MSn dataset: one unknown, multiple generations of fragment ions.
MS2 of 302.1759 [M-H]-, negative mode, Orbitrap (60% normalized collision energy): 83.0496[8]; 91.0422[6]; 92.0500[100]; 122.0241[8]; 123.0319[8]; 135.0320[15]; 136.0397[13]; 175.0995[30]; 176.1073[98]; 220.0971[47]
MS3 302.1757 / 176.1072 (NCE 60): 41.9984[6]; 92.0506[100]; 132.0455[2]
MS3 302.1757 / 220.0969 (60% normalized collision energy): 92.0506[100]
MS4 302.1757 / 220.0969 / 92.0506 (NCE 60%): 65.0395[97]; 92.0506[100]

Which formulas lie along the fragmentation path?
C18H24NO3-, minus C7H10O2 gives C11H14NO-
C18H24NO3-, minus C6H10 gives C12H14NO3-, minus C6H8O3 gives C6H6N-
1. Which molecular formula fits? C18H25NO3
2. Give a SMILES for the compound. CCCCC(=O)Nc1ccc(C(=O)OC2CCCCC2)cc1
3. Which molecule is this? cyclohexyl 4-(pentanoylamino)benzoate
